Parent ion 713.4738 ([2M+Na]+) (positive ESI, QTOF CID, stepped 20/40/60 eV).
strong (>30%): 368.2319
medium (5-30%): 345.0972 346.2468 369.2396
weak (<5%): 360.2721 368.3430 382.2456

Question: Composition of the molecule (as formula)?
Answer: C20H31N3O2
